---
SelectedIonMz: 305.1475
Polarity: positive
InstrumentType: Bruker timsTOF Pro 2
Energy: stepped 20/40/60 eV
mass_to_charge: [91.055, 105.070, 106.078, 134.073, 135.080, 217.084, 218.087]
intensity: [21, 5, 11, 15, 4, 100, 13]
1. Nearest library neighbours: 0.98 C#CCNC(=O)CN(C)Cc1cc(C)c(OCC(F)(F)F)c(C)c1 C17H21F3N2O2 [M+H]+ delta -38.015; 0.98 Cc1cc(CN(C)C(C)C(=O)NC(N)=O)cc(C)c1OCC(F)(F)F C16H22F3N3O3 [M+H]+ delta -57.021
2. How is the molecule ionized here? [M+H]+
3. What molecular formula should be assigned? C14H19F3N2O2
4. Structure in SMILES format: Cc1cc(CN(C)CC(N)=O)cc(C)c1OCC(F)(F)F
